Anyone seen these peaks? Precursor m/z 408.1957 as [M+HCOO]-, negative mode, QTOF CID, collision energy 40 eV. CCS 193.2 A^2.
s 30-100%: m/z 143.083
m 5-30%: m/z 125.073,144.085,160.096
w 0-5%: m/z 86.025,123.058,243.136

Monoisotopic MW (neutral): 363.1970. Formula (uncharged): C16H27F2N3O4. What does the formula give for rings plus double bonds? 4. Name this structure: N4-{[4-(difluoromethyl)-1-methoxycyclohexyl]methyl}-6-methylmorpholine-2,4-dicarboxamide. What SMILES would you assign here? COC1(CNC(=O)N2CC(C)OC(C(N)=O)C2)CCC(C(F)F)CC1.
